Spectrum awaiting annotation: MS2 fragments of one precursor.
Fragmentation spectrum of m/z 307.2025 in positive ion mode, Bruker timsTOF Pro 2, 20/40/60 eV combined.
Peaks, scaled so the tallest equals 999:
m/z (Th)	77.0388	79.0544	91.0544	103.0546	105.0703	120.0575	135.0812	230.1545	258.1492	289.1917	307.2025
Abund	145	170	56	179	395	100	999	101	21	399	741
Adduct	[M+H]+
Formula	C17H26N2O3
Smiles	CNC(=O)CC1(O)CCCN(CCc2ccc(OC)cc2)C1
